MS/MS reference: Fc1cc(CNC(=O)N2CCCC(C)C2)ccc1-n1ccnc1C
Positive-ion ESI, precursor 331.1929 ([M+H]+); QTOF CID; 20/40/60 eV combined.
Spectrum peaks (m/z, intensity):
strong (>30%): 331.1938 232.0897
medium (5-30%): 190.0910 148.0569
Collision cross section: 189.2
